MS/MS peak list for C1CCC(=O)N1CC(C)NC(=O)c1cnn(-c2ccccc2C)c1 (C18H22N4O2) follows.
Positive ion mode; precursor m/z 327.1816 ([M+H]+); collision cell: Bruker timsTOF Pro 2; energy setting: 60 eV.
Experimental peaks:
# m [5-30%]
157.077; 103.055; 118.066; 156.069
# s [>30%]
185.072; 130.066; 91.055; 142.055
CCS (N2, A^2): 185.8
